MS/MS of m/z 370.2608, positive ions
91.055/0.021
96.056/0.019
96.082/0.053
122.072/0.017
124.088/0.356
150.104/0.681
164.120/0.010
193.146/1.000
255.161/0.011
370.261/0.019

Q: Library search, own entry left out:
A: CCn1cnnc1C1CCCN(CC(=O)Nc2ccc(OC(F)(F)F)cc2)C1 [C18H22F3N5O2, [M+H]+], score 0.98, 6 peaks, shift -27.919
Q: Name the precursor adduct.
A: [M+H]+
Q: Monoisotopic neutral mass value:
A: 369.2529
Q: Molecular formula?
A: C21H31N5O
Q: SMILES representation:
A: N1(CC(=O)N(Cc2ccccc2)C(C)C)CCCC(c2nncn2CC)C1
Q: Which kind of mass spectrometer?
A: Bruker timsTOF Pro 2
Q: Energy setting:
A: 40 eV
Q: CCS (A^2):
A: 195.0
